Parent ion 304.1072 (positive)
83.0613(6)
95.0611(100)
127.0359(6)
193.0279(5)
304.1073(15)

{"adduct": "[M+H]+", "formula": "C13H13F4N3O", "fragments": "193.0279 C8H5F4O+; 83.0613 C4H7N2+", "smiles": "FC(F)(F)Oc1cccc(F)c1CNCc1ccnn1C", "instrument": "Bruker timsTOF Pro 2", "collision_energy": "20/40/60 eV combined", "ccs": "160.8"}
